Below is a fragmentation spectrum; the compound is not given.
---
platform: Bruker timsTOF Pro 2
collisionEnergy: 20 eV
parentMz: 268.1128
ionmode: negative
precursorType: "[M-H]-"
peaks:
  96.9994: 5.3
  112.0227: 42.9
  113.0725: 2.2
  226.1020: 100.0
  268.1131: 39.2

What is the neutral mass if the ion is [M-H]-? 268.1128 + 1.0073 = 269.1201 Da.
20 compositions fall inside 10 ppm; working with C12H19N3O2S (+1.0 ppm; RDBE 5).
Identify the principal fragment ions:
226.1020 C10H16N3OS-, loss of ketene (C2H2O)
112.0227 C5H6NS-, loss of C7H12N2O2
96.9994 C4H3NS-, loss of C8H15N2O2
Assigned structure CCc1csc(C(C)NC(=O)C(C)NC(C)=O)n1; molecular formula C12H19N3O2S.
